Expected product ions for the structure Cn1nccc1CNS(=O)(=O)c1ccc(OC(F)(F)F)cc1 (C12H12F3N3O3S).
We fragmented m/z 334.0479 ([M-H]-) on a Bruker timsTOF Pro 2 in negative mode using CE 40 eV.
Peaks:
> 30 %: 84.9915 [CF3O-],161.0223 [C7H4F3O-],224.9836 [C7H4F3O3S-],334.0493 [C12H11F3N3O3S-] | 5–30 %: 64.9713 [HO2S-],81.0460 [C4H5N2-],175.0247,177.0164,239.9952 [C7H5F3NO3S-] | ≤ 5 %: 139.9931,156.0235 [C5H6N3OS-],174.0338 [C5H8N3O2S-],200.0816
